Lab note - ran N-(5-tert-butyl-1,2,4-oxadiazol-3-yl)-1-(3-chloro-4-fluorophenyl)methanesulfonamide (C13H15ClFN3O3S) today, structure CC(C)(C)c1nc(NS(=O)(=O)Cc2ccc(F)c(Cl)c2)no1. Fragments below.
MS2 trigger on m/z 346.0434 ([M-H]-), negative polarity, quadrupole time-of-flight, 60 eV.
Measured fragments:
63.962; 24
77.966; 6
79.959; 3
103.969; 27
125.072; 39
139.076; 8
143.007; 100
246.976; 4
CCS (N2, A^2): 178.5
